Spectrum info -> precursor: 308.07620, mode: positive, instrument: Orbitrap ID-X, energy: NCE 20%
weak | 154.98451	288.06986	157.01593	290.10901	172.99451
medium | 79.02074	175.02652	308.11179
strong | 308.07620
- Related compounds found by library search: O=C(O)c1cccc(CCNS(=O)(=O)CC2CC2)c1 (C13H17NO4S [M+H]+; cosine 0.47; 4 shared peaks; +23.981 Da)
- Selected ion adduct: [M+H]+
- Molecular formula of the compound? C15H12ClF2N3
- Structure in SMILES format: c1cc(C)ccc1-c1cc2nc(C)cc(C(F)(F)Cl)n2n1
